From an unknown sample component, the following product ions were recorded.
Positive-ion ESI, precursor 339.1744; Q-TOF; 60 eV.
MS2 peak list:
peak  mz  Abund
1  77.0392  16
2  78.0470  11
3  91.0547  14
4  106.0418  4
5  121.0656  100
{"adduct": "[M+H]+", "formula": "C17H26N2O3S", "smiles": "COc1ccc(CN2CCCN(S(=O)(=O)CC3CC3)CC2)cc1"}
